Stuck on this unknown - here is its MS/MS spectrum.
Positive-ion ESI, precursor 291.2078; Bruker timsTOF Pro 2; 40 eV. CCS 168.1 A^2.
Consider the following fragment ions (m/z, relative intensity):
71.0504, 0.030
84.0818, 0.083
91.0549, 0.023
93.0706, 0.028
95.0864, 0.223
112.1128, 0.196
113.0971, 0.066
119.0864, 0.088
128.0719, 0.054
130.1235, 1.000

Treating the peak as [M+H]+ leaves a neutral of 291.2078 - 1.0073 = 290.2005 Da.
9 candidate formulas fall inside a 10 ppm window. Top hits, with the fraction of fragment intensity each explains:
C14H27FN2O3 -0.2 ppm, 86%
C17H26N2O2 +3.8 ppm, 94%
C14H30N2O2S -7.8 ppm, 86%
C10H23FN8O +9.1 ppm, 84%
Top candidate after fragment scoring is C17H26N2O2 at +3.8 ppm with RDBE 6.
Taking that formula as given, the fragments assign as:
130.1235 C7H16NO+, loss of C10H11NO
119.0864 C9H11+, loss of C8H16N2O2
112.1128 C7H14N+, loss of C10H13NO2
95.0864 C7H11+, loss of C10H16N2O2
84.0818 C5H10N+, loss of C12H17NO2; tetrahydropyridinium (piperidine type)
Confirmed: OCCC1CCCCN1C(=O)NCCc1ccc(C)cc1 (C17H26N2O2).
